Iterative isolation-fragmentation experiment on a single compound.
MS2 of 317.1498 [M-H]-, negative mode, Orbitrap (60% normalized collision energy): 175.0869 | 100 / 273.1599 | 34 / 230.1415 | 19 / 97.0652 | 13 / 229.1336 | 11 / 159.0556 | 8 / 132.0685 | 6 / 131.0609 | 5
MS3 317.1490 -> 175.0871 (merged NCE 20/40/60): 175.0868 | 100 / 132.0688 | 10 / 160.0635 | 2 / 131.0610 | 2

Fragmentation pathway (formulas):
C17H21N2O4- -(C7H10O3)-> C10H11N2O-
1. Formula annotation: C17H22N2O4
2. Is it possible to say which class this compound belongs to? Organoheterocyclic compounds / Indoles and derivatives
3. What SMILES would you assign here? CC(=O)N1CCc2cc(NC(=O)CC(C)(C)CC(=O)O)ccc21
